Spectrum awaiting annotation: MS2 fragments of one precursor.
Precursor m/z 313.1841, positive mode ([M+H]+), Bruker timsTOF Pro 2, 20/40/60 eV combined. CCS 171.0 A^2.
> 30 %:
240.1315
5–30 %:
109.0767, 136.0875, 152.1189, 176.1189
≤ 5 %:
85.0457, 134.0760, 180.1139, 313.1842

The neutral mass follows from [M+H]+ as 313.1841 - 1.0073 = 312.1768 Da.
We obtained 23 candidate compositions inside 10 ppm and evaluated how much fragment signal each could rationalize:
C10H20N10O2 -0.8 ppm, 95%
C15H22F2N4O +2.1 ppm, 100%
C14H27ClF2N2O -3.8 ppm, 86%
C18H21FN4 +5.8 ppm, 95%
C8H19F3N10 +7.0 ppm, 93%
Only C15H22F2N4O explains m/z 134.0760, assigning it to C6H10F2N+; C10H20N10O2 does not.
Final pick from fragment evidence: C15H22F2N4O, at +2.1 ppm, RDBE 6.
Product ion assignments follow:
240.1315 C12H16F2N3+, loss of C3H7NO
180.1139 C9H14N3O+, loss of C6H9F2N
134.0760 C6H10F2N+, loss of C9H13N3O
Product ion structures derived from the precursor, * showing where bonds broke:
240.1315 *C1c2cnn(C)c2CCN1CC1CC(F)(F)C1
180.1139 *Cc1c(C(*)C(=O)N(C)C)cnn1C
134.0760 *CN(*)CC1CC(F)(F)C1
Identified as CN(C)C(=O)C1c2cnn(C)c2CCN1CC1CC(F)(F)C1 (molecular formula C15H22F2N4O).
